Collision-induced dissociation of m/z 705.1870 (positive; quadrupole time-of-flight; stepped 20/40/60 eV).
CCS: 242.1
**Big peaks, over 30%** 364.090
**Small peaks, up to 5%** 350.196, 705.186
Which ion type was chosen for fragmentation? [2M+Na]+
Determine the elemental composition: C15H14F3N3O3
Degrees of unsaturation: 9
